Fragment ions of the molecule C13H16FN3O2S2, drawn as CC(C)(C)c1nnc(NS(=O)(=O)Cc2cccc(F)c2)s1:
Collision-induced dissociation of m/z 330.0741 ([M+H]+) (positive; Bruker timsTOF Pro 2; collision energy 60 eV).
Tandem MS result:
strong [above 30% of base peak]	109.0457
medium [5-30%]	83.0295
weak [below 5%]	142.0445
Ion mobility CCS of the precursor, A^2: 167.0
